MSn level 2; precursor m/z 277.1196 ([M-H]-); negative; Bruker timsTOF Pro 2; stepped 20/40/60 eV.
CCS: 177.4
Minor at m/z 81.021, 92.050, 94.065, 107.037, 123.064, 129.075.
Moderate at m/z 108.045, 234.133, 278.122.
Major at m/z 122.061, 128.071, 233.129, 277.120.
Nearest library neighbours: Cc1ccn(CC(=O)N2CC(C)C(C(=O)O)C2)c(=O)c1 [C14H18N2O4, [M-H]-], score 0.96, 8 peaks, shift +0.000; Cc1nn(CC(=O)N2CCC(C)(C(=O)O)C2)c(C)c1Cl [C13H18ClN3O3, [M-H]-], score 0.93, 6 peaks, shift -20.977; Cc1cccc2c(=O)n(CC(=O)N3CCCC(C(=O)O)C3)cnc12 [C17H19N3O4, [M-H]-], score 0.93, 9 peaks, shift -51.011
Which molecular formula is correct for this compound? C14H18N2O4
Tentative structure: Cc1cccn(CC(=O)N2CCCC(C(=O)O)C2)c1=O
